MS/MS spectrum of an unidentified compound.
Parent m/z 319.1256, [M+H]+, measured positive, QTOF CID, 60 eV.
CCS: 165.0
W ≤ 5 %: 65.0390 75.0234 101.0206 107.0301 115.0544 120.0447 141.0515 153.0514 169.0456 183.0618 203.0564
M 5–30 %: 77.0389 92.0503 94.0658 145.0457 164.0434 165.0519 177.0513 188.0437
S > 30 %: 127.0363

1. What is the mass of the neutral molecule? 318.1180
2. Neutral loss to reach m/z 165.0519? C7H10N2O2
3. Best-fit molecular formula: C17H16F2N2O2
4. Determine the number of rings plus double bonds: 10
5. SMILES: NC(=O)c1cccc(NC(=O)CCCc2ccc(F)c(F)c2)c1
